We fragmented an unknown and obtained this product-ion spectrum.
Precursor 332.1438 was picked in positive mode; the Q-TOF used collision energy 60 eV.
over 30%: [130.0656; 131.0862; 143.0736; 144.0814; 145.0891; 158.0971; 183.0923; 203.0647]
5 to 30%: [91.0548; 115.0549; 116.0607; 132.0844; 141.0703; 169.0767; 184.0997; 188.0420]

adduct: [M+H]+
neutral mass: 331.1354
precursor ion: C17H22N3O2S+
fragments: 203.0647 C11H11N2S+, 169.0767 C11H9N2+, 91.0548 C7H7+
formula: C17H21N3O2S
groups: amide; thioether; benzene ring; morpholine; imidazole
smiles: Cc1cc(C)cc(-n2ccnc2SCC(=O)N2CCOCC2)c1
name: 2-{[1-(3,5-dimethylphenyl)-1H-imidazol-2-yl]sulfanyl}-1-(morpholin-4-yl)ethan-1-one
